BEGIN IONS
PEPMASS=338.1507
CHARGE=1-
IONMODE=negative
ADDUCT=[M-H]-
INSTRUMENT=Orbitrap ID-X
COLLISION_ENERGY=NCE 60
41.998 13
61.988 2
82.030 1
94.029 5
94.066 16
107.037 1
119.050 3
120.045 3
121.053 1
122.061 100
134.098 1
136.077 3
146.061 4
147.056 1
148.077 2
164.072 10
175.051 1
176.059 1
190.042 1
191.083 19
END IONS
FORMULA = C19H21N3O3
SMILES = CCc1cc(C(=O)N2CCN(C(=O)c3ccccc3)CC2)cc(=O)[nH]1
